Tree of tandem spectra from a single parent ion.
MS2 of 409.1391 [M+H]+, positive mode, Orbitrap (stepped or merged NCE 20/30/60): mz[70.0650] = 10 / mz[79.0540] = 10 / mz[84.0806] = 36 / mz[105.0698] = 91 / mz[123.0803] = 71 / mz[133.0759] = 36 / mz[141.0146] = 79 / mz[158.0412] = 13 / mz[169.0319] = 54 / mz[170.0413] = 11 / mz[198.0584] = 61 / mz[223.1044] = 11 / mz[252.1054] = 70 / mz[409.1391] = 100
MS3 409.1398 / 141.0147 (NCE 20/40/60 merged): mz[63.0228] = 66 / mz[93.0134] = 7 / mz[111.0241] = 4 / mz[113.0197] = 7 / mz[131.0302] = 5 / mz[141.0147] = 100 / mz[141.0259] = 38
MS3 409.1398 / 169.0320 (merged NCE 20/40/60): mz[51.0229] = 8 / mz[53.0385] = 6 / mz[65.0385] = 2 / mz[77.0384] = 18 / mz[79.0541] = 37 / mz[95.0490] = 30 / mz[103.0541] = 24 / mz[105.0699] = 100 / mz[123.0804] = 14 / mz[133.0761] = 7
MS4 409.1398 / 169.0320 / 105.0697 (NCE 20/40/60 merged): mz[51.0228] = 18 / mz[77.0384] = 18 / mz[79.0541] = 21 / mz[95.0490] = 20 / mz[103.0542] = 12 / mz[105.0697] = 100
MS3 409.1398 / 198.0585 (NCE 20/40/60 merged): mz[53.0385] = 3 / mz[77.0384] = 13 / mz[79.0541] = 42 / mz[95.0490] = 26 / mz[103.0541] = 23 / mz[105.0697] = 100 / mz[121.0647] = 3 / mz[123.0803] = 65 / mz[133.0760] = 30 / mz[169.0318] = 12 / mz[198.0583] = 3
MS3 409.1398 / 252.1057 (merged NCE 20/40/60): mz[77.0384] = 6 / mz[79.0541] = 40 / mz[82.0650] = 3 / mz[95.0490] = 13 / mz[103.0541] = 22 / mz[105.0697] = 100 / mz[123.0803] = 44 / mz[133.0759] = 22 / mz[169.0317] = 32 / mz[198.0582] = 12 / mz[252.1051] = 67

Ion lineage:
C20H23F2N2O3S+, minus C13H20N2O2S gives C7H3F2O+
C20H23F2N2O3S+, minus C12H14F2N2O gives C8H9O2S+, minus O2S gives C8H9+
C20H23F2N2O3S+, minus C11H11F2NO gives C9H12NO2S+
C20H23F2N2O3S+, minus C7H5F2NO gives C13H18NO2S+
Molecular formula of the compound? C20H22F2N2O3S. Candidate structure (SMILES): Cc1ccc(C)c(S(=O)(=O)N2CCCC2CNC(=O)c2c(F)cccc2F)c1.
